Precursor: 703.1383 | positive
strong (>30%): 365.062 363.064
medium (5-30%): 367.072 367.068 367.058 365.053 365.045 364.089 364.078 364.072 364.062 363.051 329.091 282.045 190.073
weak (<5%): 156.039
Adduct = [2M+Na]+
Formula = C16H18Cl2N2O2
Fragments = 282.045 C14H14Cl2NO+
Groups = amide, benzene ring, aryl chloride
Smiles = CC(=O)NCC(=O)N1CCC(=Cc2cc(Cl)ccc2Cl)CC1
Name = N-(2-{4-[(2,5-dichlorophenyl)methylidene]piperidin-1-yl}-2-oxoethyl)acetamide
Instrument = Bruker timsTOF Pro 2
Collision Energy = stepped 20/40/60 eV
Ccs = 261.9
